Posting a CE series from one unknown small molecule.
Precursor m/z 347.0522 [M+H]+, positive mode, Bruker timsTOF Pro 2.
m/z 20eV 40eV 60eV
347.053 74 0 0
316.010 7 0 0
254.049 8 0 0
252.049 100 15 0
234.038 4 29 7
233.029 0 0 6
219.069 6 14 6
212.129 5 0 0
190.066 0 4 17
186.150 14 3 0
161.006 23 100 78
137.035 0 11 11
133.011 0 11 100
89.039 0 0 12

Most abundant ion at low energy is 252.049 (C15H10NOS+); at high energy it is 133.011 (C8H5S+).
1. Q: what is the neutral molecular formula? C16H14N2O3S2
2. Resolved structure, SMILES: CNS(=O)(=O)c1cccc(NC(=O)c2ccc3sccc3c2)c1
